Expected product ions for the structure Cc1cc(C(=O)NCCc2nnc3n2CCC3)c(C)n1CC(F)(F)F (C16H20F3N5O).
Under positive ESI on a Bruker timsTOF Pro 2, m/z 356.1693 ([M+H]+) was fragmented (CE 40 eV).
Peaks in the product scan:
s (> 30 %)	204.0636
m (5–30 %)	136.0875
w (≤ 5 %)	179.0930
CCS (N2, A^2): 184.9
